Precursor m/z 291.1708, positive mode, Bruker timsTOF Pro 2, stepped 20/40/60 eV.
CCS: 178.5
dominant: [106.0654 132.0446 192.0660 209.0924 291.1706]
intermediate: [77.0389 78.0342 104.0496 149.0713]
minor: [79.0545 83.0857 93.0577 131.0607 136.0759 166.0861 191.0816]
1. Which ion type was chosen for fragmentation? [M+H]+
2. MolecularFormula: C16H22N2O3
3. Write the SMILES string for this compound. COC(=O)CNc1ccc(C(=O)NC2CCCCC2)cc1
